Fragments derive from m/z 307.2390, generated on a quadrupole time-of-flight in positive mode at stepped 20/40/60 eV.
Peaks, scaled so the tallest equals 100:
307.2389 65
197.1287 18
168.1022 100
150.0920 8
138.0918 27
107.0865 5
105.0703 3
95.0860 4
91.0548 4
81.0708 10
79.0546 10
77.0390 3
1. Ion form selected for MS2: [M+H]+
2. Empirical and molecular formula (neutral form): C18H30N2O2
3. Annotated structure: O=C(NCCC1=CCCCCC1)N1CCC2(CCOCC2)C1
